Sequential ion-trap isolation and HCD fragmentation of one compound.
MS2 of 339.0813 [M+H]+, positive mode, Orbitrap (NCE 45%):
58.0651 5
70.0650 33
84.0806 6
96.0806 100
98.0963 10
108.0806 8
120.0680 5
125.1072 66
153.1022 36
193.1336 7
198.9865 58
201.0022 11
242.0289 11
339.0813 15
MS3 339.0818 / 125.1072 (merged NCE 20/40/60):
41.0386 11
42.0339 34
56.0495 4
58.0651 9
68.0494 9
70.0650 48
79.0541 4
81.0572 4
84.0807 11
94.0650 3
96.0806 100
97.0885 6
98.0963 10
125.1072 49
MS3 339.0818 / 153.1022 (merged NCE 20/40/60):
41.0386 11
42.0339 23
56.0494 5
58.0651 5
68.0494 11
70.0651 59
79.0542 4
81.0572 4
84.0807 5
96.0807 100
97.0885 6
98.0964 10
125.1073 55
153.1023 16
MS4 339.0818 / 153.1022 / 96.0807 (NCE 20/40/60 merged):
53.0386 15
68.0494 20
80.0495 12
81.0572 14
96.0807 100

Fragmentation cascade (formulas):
C14H20BrN4O+, minus C7H7BrN2O gives C7H13N2+
C14H20BrN4O+, minus C6H7BrN2 gives C8H13N2O+, minus C2H3NO gives C6H10N+
Suggest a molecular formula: C14H19BrN4O
Structural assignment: O=C1C(N2CC(Cn3cc(Br)cn3)C2)CCN1C1CC1
